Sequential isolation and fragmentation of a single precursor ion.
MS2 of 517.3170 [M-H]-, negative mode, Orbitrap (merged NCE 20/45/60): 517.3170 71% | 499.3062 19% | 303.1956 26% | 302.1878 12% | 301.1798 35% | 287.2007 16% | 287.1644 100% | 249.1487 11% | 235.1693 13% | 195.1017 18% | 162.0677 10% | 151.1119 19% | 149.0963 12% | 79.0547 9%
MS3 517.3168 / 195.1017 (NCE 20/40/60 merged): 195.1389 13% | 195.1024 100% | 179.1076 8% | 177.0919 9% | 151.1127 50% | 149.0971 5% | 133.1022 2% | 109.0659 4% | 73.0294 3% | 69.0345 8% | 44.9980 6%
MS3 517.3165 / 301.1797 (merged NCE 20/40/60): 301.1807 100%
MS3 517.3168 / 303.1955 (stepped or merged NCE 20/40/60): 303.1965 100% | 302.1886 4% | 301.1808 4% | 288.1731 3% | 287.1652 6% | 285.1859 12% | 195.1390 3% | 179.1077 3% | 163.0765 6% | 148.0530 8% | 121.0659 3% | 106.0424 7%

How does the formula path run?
C30H45O7-, minus C19H30O4 gives C11H15O3-
C30H45O7-, minus C11H20O4 gives C19H25O3-
C30H45O7-, minus C11H18O4 gives C19H27O3-
{"formula": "C30H46O7", "name": "Ganoderic Acid C2", "smiles": "CC(CC(=O)CC(C)C1CC(O)C2(C)C3=C(C(=O)CC12C)C1(C)CCC(O)C(C)(C)C1CC3O)C(=O)O"}
